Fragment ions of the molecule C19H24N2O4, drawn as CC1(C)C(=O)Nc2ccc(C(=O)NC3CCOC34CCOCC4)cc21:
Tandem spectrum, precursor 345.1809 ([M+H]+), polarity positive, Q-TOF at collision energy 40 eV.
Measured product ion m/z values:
strong | 188.071
medium | 160.076 205.097
weak | 95.086 97.065 123.081 134.097 162.091 173.048
